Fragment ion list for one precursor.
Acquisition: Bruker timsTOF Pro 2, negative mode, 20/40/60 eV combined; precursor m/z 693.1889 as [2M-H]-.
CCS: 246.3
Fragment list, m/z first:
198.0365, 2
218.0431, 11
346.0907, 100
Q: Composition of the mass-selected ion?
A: C30H31F6N2O10-
Q: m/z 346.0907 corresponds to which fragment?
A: C15H15F3NO5-
Q: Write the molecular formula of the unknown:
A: C15H16F3NO5
Q: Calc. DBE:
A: 7
Q: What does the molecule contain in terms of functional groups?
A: carboxylic acid, amide, alcohol, benzene ring, piperidine, trifluoromethyl
Q: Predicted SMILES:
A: O=C(c1ccc(OCC(F)(F)F)cc1)N1CCC(O)(C(=O)O)CC1
